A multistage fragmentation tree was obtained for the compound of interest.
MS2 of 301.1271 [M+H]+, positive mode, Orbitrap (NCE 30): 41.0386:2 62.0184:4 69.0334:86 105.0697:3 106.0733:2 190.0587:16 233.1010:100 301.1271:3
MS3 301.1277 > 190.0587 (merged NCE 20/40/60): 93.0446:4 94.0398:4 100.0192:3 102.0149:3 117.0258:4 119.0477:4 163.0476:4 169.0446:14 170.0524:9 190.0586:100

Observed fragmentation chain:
C13H16F3N4O+ -(C6H9NO)-> C7H7F3N3+
Q: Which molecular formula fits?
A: C13H15F3N4O
Q: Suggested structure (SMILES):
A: O=C(C1CC1)N1CCN(c2nccc(C(F)(F)F)n2)CC1
